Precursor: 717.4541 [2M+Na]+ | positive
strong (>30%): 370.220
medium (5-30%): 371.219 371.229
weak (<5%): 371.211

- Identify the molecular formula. C18H29N5O2
- Precursor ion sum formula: C36H58N10NaO4+
- MS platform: Bruker timsTOF Pro 2
- Collision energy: 40 eV
- Collision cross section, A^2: 259.9
